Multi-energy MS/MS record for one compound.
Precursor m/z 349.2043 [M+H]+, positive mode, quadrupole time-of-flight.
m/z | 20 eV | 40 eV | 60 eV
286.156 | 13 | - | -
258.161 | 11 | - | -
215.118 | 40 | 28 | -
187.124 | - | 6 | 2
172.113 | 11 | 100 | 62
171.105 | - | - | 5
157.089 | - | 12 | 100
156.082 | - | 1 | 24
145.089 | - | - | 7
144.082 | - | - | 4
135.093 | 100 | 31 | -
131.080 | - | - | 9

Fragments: 286.156 C16H20N3O2+, 135.093 C5H12FN2O+
Formula: C18H25FN4O2
Smiles: Cc1ccc2c(CCNC(=O)NC(C)C(=O)NCCF)cn(C)c2c1
